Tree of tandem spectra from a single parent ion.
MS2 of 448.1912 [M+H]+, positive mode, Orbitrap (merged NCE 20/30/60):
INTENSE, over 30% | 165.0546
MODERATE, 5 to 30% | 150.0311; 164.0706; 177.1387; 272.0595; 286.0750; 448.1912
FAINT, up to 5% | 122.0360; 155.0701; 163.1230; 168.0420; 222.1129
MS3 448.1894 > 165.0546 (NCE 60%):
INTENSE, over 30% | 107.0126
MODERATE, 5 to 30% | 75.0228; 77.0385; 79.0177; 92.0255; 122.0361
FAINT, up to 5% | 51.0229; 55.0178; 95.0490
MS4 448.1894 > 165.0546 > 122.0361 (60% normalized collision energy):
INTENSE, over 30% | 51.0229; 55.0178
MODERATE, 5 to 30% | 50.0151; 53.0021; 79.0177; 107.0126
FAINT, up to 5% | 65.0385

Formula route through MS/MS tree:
C22H30N3O5S+ -(C13H21N3O2S)-> C9H9O3+ -(C2H3O)-> C7H6O2+
{"formula": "C22H29N3O5S", "smiles": "COc1cccc(OC)c1C(=O)NCCS(=O)(=O)N1CCN(Cc2ccccc2)CC1"}
